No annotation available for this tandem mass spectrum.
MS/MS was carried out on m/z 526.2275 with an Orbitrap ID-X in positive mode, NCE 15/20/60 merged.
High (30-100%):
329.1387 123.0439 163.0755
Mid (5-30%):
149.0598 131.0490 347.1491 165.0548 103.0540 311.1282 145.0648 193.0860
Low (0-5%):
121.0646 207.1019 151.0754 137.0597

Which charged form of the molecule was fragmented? [M+NH4]+
Give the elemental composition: C25H32O11
Report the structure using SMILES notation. C(Cc1ccc(O)c(O)c1)C(CC(=O)CCc1ccc(O)c(O)c1)OC1OC(CO)C(O)C(O)C1O
What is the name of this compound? Hirsutanonol5-O-glucoside
